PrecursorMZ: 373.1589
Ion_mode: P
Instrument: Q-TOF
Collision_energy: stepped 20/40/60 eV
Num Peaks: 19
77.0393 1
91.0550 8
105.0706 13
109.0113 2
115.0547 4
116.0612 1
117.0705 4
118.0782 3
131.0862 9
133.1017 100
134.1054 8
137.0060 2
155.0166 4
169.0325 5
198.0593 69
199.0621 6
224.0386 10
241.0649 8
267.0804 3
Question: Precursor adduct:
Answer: [M+H]+
Question: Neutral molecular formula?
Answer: C20H24N2O3S
Question: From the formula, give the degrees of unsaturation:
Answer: 10
Question: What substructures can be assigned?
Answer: sulfone; urea; benzene ring
Question: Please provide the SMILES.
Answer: Cc1cccc(C(C)NC(=O)N2CCS(=O)(=O)c3ccccc3C2)c1C
